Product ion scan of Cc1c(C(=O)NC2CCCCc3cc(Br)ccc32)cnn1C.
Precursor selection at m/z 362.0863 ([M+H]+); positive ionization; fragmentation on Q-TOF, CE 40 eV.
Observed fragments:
>30%:
144.0939 / 129.0706 / 123.0559
5-30%:
223.0124 / 143.0858 / 140.0823 / 97.0765
<5%:
128.0628
Collision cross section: 179.8
